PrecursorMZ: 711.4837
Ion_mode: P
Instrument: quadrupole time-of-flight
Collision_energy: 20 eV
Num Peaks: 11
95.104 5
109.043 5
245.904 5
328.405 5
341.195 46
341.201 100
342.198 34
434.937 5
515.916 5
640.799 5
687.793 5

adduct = [2M+H]+
formula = C20H29N5O
